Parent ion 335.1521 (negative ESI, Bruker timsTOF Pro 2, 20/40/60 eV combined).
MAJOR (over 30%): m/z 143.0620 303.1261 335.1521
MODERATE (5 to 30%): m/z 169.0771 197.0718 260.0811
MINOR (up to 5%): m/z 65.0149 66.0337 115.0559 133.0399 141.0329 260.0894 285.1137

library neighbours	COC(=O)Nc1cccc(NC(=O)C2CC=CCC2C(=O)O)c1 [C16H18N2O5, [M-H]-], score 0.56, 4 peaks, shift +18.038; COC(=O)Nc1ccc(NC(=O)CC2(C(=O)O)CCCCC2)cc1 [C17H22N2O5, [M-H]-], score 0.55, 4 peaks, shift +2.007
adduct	[M-H]-
candidate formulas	C19H20N4O2 (+2.2 ppm), C16H30ClO3P (-8.1 ppm), C14H18F2N8 (-8.5 ppm), C9H24N10S2 (-9.8 ppm); 43 CHNOPSFCl formulas within 10 ppm
formula	C19H20N4O2
smiles	COCCN(Cc1ccccn1)C(=O)c1cc(-c2ccccc2)[nH]n1
name	N-(2-methoxyethyl)-5-phenyl-N-[(pyridin-2-yl)methyl]-1H-pyrazole-3-carboxamide
